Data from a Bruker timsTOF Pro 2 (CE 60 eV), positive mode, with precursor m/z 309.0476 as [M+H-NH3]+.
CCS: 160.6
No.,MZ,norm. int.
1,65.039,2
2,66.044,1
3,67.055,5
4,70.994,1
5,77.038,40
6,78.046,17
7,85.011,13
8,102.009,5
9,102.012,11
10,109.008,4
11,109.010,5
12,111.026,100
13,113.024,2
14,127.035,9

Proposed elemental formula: C12H15N5O2S2
Which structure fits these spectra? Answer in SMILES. NC(=O)NC(=O)CCSc1nncn1CCc1cccs1
